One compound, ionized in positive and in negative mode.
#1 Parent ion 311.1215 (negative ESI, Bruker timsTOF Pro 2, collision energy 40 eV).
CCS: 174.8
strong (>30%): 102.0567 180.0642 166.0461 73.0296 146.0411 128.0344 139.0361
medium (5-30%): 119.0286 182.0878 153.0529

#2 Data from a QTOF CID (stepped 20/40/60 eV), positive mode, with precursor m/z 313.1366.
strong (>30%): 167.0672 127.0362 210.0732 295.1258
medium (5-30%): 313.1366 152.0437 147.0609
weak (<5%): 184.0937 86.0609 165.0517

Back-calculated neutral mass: 312.1288 from 311.1215 as [M-H]-, 312.1293 from 313.1366 as [M+H]+.
1. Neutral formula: C15H18F2N2O3
2. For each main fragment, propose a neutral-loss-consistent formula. from the [M+H]+ precursor, 295.1258 C15H17F2N2O2+, 210.0732 C11H10F2NO+, 167.0672 C10H9F2+, 152.0437 C9H6F2+, 127.0362 C7H5F2+
3. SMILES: CC(CNC(=O)N1CCc2c(F)cc(F)cc2C1C)C(=O)O
